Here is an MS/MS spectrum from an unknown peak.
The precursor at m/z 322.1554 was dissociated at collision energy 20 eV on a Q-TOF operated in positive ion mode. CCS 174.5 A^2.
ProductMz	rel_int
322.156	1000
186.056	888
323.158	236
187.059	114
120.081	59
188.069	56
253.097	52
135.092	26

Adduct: [M+H]+
Neutral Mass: 321.1477
Precursor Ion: C19H20N3O2+
Fragments: 253.097 C15H13N2O2+, 188.069 C11H10NO2+, 186.056 C11H8NO2+, 120.081 C8H10N+
Formula: C19H19N3O2
Rdbe: 12
Groups: amide, pyridine, pyrrolidine, furan
Smiles: N1(C(=O)c2ccc(-c3ccco3)nc2C)CCCC1c1ccc[nH]1
